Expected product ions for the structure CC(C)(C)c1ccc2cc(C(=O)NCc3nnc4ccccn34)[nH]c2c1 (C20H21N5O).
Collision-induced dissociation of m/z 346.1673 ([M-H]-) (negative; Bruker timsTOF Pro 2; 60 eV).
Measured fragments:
strong (>30%): 156.082 [C11H10N-]
medium (5-30%): 91.030 118.041 [C6H4N3-] 171.105 [C12H13N-] 172.113 [C12H14N-] 312.128 [C19H14N5-]
CCS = 195.9
